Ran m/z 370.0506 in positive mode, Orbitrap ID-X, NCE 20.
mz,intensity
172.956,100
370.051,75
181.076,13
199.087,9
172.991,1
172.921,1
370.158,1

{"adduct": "[M+H]+", "formula": "C19H13Cl2N3O", "smiles": "O=C(NN=C(c1ccccc1)c1cccnc1)c1ccc(Cl)cc1Cl"}
